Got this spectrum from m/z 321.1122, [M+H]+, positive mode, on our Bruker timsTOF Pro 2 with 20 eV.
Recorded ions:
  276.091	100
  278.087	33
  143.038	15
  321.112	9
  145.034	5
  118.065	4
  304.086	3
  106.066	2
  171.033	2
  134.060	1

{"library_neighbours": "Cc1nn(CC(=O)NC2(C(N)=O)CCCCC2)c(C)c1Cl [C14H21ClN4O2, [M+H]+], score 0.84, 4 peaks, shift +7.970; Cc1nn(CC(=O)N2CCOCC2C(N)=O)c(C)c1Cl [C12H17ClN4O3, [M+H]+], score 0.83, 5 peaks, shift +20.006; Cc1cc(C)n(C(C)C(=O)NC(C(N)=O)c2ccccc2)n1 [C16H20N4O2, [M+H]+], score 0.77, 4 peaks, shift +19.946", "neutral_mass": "320.1040", "candidate_formulas": "C10H20ClF3N4S (0.0 ppm), C13H22ClN2O3P (-2.3 ppm), C15H17ClN4O2 (+2.9 ppm), C13H21FN2O2S2 (+6.5 ppm), C9H22Cl2N4O4 (+9.7 ppm); 69 CHNOPSFCl formulas within 10 ppm", "formula": "C15H17ClN4O2", "fragments": "304.086 C15H15ClN3O2+, 276.091 C14H15ClN3O+, 143.038 C6H8ClN2+, 118.065 C8H8N+", "smiles": "N(C(=O)Cn1nc(C)c(Cl)c1C)C(C(N)=O)c1ccccc1"}
